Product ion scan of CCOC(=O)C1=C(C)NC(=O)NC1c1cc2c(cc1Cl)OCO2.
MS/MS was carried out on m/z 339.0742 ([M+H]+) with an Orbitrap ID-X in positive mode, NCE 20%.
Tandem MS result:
+++, > 30 % | 232.0601 [C12H10NO4+]; 250.0263 [C12H9ClNO3+]; 260.0914 [C14H14NO4+]; 296.0685 [C14H15ClNO4+]; 339.0735 [C15H16ClN2O5+]
++, 5–30 % | 209.9947 [C9H5ClNO3+]; 214.0494 [C12H8NO3+]; 232.9997 [C12H6ClO3+]; 251.0102 [C12H8ClO4+]; 279.0414 [C14H12ClO4+]; 293.0316 [C13H10ClN2O4+]; 322.0470 [C15H13ClNO5+]
+, ≤ 5 % | 276.0054 [C13H7ClNO4+]
